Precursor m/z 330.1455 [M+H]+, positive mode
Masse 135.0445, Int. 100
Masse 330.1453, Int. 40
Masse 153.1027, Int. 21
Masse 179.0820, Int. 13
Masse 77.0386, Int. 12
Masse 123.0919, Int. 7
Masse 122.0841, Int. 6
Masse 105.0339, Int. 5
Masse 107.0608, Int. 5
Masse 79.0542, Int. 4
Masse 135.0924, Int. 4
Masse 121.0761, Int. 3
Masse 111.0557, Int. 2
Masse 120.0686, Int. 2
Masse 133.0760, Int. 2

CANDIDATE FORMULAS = C10H19N9O2S (-0.1 ppm), C17H19N3O4 (+2.0 ppm), C13H26F2NO2PS (-2.3 ppm), C11H24ClN3O6 (+8.7 ppm); 46 CHNOPSFCl formulas within 10 ppm
FORMULA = C17H19N3O4
FRAGMENTS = 179.0820 C9H11N2O2+, 153.1027 C8H13N2O+, 135.0445 C8H7O2+, 123.0919 C7H11N2+, 77.0386 C6H5+
DIAGNOSTIC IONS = 135.0445 = methylenedioxybenzyl or methoxybenzoyl, 77.0386 = phenyl
SMILES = Cn1ccnc1C1OCCC1C(=O)NCc1ccc2c(c1)OCO2
NAME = (2R,3R)-N-[(1,3-dioxaindan-5-yl)methyl]-2-(1-methyl-1H-imidazol-2-yl)oxolane-3-carboxamide
INSTRUMENT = Bruker timsTOF Pro 2
COLLISION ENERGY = 20/40/60 eV combined
CCS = 180.9
